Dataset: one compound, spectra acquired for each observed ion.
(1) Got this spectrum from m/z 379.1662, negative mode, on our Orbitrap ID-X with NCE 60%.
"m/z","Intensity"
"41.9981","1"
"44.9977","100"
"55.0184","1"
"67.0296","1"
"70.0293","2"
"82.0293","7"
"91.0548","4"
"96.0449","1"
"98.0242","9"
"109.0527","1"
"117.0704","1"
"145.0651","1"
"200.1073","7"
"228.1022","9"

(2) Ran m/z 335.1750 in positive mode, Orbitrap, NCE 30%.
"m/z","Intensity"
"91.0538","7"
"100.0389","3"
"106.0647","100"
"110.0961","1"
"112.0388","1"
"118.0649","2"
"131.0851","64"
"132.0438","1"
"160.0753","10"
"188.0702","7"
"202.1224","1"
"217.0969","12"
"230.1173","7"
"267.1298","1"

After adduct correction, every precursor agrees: 334.1680 from 379.1662 as [M+HCOO]-; 334.1677 from 335.1750 as [M+H]+.
What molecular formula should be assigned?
C21H22N2O2
Peak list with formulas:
from the [M+HCOO]- precursor, 228.1022 C14H14NO2-; 200.1073 C13H14NO-; 98.0242 C4H4NO2-; 91.0548 C7H7-; 82.0293 C4H4NO-
Annotation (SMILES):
O=C(NCC1CC1c1ccccc1)C1CC(=O)N(c2ccccc2)C1
